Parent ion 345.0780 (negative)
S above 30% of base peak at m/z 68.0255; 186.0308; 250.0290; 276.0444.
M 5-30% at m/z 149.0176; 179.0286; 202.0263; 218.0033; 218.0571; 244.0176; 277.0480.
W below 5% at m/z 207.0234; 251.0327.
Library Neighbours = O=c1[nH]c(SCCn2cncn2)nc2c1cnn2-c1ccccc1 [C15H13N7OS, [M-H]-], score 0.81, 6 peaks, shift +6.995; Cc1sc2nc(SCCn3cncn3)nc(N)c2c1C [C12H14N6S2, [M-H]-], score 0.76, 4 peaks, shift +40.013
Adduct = [M-H]-
Formula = C14H14N6O3S
Fragments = 276.0444 C12H10N3O3S-; 250.0290 C10H8N3O3S-; 68.0255 C2H2N3-
Rdbe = 11
Name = methyl 7-methyl-4-oxo-2-{[2-(1H-1,2,4-triazol-1-yl)ethyl]sulfanyl}-3H,4H-pyrido[2,3-d]pyrimidine-5-carboxylate
Smiles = COC(=O)c1cc(C)nc2nc(SCCn3cncn3)[nH]c(=O)c12
Instrument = Bruker timsTOF Pro 2
Collision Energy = 40 eV
Ccs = 179.9
